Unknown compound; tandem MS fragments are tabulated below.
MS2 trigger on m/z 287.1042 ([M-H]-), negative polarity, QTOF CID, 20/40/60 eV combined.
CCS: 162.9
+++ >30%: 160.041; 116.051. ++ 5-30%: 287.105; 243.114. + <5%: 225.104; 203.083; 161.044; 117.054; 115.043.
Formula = C15H16N2O4
Smiles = O=C(O)CC1CN(C(=O)c2cccc3cc[nH]c23)CCO1
